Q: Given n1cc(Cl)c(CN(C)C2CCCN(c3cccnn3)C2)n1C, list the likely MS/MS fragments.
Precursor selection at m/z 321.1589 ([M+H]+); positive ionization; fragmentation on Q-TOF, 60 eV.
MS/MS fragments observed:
80.050:5 81.045:9 87.995:4 93.045:4 94.053:5 107.061:9 108.056:36 120.056:36 129.022:100 133.064:6 134.071:41 162.103:34
